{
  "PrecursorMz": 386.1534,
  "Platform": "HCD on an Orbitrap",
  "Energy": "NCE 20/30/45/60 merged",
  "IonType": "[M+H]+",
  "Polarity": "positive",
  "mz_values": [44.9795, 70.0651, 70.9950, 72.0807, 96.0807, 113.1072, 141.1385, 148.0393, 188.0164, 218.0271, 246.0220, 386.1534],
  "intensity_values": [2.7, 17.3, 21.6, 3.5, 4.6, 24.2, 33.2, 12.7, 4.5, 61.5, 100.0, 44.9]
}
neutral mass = 385.1460
precursor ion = C20H24N3O3S+
fragments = 246.0220 C12H8NO3S+; 218.0271 C11H8NO2S+; 141.1385 C8H17N2+
diagnostic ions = 70.0651 = pyrrolinium (proline/pyrrolidine immonium)
formula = C20H23N3O3S
groups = amide; tertiary amine; benzene ring; pyrrolidine; thiazole
smiles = N1(C(=O)Cc2csc(-c3ccc4c(c3)OCO4)n2)CCC(N2CCCC2)C1
